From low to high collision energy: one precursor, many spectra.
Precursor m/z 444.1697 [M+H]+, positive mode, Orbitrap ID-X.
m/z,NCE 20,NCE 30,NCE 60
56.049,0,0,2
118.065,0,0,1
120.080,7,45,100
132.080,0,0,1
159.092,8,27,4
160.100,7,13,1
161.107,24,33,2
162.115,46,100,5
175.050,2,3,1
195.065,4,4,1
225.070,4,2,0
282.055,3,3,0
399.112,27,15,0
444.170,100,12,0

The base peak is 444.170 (C21H26N5O4S+) when the collision energy is low and 120.080 (C8H10N+) when it is high.
Question: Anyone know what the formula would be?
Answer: C21H25N5O4S
Question: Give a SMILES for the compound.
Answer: c1(N2CCN(S(=O)(=O)c3cc(-c4[nH]ncc4C(=O)N(C)C)oc3C)CC2)ccccc1
Question: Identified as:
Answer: N,N-DIMETHYL-5-{5-METHYL-4-[(4-PHENYLPIPERAZIN-1-YL)SULFONYL]FURAN-2-YL}-1H-PYRAZOLE-4-CARBOXAMIDE
